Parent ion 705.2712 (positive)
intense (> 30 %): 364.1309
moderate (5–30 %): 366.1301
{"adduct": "[2M+Na]+", "neutral_mass": "341.1409", "formula": "C15H23N3O4S", "precursor_ion": "C30H46N6NaO8S2+", "instrument": "Bruker timsTOF Pro 2", "collision_energy": "20 eV", "ccs": "269.5"}
